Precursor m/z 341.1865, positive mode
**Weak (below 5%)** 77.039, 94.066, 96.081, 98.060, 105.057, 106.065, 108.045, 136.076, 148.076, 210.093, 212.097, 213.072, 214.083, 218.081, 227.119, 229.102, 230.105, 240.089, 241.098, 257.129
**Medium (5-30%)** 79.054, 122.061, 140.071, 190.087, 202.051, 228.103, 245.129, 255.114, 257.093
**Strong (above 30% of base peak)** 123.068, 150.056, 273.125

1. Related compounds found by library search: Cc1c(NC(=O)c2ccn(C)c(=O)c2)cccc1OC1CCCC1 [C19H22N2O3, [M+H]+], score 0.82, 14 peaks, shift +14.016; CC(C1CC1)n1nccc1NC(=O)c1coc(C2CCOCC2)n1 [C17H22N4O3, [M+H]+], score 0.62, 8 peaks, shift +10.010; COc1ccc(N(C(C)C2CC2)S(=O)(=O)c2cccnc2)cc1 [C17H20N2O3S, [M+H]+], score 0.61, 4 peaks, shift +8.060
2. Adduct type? [M+H]+
3. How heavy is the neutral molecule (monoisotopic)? 340.1787
4. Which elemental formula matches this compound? C20H24N2O3
5. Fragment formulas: 273.125 C15H17N2O3+, 257.093 C14H13N2O3+, 255.114 C15H15N2O2+, 245.129 C14H17N2O2+, 150.056 C8H8NO2+, 123.068 C7H9NO+, 122.061 C7H8NO+, 79.054 C6H7+
6. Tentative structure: CCc1cc(C(=O)N(c2ccc(OC)cc2)C(C)C2CC2)cc(=O)[nH]1
7. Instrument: Bruker timsTOF Pro 2
8. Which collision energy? 40 eV
9. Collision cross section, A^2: 186.9
